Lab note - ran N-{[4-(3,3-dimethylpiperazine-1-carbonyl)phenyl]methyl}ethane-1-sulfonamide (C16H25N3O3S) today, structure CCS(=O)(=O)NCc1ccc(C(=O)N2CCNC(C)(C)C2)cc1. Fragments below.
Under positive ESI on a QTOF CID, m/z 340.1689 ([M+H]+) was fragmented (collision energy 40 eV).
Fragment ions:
132.045	999	C8H6NO+
269.096	370	C12H17N2O3S+
226.054	309	C10H12NO3S+
323.143	150	C16H23N2O3S+
175.087	128	C10H11N2O+
104.050	122	C7H6N+
119.073	76	C8H9N+
160.076	69	C10H10NO+
CCS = 184.2
